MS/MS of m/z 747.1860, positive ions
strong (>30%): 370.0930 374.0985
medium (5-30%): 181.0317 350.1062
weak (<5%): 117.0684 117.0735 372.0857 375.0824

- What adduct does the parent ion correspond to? [2M+H]+
- Give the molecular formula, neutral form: C18H16FN3O3S
- Major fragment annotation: 181.0317 C9H9O2S+; 117.0684 C9H9+
- Functional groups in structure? sulfonamide; benzene ring; aryl fluoride
- Translate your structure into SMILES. Cc1ccc(F)cc1-c1nnc(NS(=O)(=O)c2ccc3c(c2)CCC3)o1
- MS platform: Bruker timsTOF Pro 2
- Which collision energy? 40 eV
- Collision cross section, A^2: 266.6
